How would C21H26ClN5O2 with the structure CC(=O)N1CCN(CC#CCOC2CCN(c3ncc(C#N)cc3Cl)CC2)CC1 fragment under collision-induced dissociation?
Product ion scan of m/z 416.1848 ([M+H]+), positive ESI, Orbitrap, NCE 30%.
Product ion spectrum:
416.1847 | 12 = C21H27ClN5O2+
374.1745 | 5 = C19H25ClN5O+
220.0636 | 82 = C11H11ClN3+
197.1284 | 8 = C10H17N2O2+
166.0166 | 100 = C7H5ClN3+
155.1178 | 3 = C8H15N2O+
137.1073 | 7 = C8H13N2+
